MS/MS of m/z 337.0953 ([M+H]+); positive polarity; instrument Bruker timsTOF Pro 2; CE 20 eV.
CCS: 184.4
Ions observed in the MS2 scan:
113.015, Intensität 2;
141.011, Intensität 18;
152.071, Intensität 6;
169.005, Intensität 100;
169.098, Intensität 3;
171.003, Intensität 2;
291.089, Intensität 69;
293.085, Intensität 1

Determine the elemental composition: C16H17ClN2O4. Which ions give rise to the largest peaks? 291.089 C15H16ClN2O2+, 169.005 C8H6ClO2+, 141.011 C7H6ClO+. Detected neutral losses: CH2O2 (formic acid (or H2O + CO)) to 291.089. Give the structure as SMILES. CC(C)(C)c1cc(C(=O)NC(C(=O)O)c2ccc(Cl)cc2)no1. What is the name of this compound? 2-[(5-tert-butyl-1,2-oxazol-3-yl)formamido]-2-(4-chlorophenyl)acetic acid.
